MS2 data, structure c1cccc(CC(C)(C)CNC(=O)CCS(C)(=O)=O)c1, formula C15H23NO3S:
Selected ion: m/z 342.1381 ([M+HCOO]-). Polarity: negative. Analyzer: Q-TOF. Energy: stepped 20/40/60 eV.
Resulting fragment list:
strong (>30%): 78.987 296.132
medium (5-30%): 63.964
